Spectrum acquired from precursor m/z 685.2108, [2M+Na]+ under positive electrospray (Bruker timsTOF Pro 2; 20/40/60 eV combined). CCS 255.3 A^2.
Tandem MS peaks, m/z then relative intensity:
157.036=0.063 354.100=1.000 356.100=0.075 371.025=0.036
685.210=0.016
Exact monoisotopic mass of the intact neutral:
331.1103
Anyone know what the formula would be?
C15H17N5O2S
